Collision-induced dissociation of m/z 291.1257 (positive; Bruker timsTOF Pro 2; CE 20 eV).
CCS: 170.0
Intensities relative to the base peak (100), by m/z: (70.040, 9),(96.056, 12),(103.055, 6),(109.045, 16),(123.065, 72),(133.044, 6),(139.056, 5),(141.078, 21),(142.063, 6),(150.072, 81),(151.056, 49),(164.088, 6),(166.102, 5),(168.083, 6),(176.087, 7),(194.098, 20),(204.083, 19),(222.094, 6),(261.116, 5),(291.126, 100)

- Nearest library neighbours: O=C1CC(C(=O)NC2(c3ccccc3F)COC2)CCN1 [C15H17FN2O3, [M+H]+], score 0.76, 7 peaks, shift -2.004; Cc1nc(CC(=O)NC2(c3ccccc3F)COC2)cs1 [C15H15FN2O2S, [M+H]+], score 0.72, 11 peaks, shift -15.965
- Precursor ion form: [M+H]+
- Empirical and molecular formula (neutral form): C14H15FN4O2
- RDBE: 9
- Which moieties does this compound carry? amide, benzene ring, aryl fluoride
- Suggested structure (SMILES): CC(C(=O)NC1(c2ccccc2F)COC1)n1cncn1
